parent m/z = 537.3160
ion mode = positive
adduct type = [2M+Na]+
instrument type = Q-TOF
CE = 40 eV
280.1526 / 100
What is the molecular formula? C13H23NO4. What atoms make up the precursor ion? C26H46N2NaO8+. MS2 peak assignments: 280.1526 C13H23NNaO4+.
